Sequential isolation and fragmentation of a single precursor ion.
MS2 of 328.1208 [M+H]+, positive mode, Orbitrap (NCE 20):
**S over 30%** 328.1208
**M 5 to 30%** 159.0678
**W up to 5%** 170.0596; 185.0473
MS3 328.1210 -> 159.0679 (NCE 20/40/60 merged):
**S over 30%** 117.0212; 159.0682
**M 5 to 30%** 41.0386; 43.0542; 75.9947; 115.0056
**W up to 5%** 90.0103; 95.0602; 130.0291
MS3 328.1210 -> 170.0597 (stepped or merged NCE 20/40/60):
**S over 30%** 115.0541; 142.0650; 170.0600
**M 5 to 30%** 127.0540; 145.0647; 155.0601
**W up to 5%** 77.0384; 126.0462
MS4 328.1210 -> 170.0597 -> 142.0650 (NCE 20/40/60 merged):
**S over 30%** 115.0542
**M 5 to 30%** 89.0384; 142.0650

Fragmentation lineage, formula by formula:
C18H19ClN3O+ -(C11H7NO)-> C7H12ClN2+
C18H19ClN3O+ -(C7H11ClN2)-> C11H8NO+ -(CO)-> C10H8N+
What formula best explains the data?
C18H18ClN3O
Which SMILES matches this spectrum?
CCCc1nn(C)c(C(=O)Nc2cccc3ccccc23)c1Cl
